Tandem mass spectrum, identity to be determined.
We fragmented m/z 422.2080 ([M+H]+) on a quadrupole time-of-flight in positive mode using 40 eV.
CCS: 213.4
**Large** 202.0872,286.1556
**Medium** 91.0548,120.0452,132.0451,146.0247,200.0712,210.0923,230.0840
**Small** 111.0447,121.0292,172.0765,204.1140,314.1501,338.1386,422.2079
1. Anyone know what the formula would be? C24H27N3O4
2. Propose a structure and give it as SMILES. CC(C)c1noc(-c2ccc(NC(=O)C3(OCc4ccccc4)CCOCC3)cc2)n1
